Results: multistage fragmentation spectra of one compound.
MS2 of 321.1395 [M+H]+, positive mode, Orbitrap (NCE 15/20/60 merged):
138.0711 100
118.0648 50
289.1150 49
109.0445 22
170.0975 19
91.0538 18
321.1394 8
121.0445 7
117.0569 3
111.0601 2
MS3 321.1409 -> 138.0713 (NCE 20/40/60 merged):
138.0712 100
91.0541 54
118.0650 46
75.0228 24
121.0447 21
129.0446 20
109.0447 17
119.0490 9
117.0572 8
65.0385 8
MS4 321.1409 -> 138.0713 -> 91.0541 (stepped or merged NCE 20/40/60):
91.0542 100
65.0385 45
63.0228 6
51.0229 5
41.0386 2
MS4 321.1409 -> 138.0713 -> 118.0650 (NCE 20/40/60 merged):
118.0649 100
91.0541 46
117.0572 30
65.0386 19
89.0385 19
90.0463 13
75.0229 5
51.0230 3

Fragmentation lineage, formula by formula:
C17H19F2N2O2+ -(C9H10FNO2)-> C8H9FN+ -(CH2FN)-> C7H7+
C17H19F2N2O2+ -(C9H10FNO2)-> C8H9FN+ -(FH)-> C8H8N+
Anyone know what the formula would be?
C17H18F2N2O2
Predicted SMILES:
COC(CNC(=O)NCc1ccc(F)cc1)c1cccc(F)c1
